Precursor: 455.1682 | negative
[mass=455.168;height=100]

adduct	[M-H]-
candidate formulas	C16H31Cl2FN8S (+0.3 ppm), C24H23F3N4O2 (-4.0 ppm), C20H29ClN4O6 (-4.6 ppm); 119 CHNOPSFCl formulas within 5 ppm
formula	C24H23F3N4O2
rdbe	14
instrument	Orbitrap ID-X
collision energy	NCE 20%
